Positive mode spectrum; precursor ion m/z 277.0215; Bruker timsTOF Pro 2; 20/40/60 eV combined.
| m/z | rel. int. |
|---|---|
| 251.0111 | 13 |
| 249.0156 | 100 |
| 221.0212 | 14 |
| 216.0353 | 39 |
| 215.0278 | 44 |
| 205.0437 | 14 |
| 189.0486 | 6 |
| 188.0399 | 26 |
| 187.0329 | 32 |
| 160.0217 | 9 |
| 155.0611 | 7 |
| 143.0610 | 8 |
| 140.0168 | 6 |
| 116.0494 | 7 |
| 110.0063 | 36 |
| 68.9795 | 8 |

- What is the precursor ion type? [M+H]+
- Elemental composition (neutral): C11H8N4OS2
- Elucidated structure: Cc1csc2[nH]c(C=Cc3csnn3)nc(=O)c12
